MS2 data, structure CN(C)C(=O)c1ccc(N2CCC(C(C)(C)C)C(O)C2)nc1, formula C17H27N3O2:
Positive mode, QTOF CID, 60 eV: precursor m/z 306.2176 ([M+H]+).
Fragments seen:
72.046  970 [C3H6NO+]
78.035  406 [C5H4N+]
106.030  574 [C6H4NO+]
131.061  356 [C8H7N2+]
133.040  450 [C7H5N2O+]
133.077  463 [C8H9N2+]
135.056  782 [C7H7N2O+]
149.072  1000 [C8H9N2O+]
161.072  571 [C9H9N2O+]
178.098  620 [C9H12N3O+]
187.087  760 [C11H11N2O+]
204.115  340 [C11H14N3O+]
CCS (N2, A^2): 179.7
